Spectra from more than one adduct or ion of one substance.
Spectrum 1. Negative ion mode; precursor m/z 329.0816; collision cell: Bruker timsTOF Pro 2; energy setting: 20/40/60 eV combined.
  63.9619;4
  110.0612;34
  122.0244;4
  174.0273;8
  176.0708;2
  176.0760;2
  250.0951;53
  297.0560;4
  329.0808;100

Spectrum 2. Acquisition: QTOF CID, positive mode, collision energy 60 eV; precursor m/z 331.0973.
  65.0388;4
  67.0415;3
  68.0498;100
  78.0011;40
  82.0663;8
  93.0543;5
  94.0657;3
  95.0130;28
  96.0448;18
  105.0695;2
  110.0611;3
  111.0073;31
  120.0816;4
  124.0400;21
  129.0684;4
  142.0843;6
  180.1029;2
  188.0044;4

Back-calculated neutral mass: 330.0889 from 329.0816 as [M-H]-, 330.0900 from 331.0973 as [M+H]+.
Write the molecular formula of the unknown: C13H18N2O6S. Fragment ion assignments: from the [M-H]- precursor, 297.0560 C12H13N2O5S-, 122.0244 C6H4NO2-, 110.0612 C6H8NO-, 63.9619 O2S-. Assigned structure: CNS(=O)(=O)c1ccc(C(=O)N2CC(C)C(C(=O)OC)C2)o1.
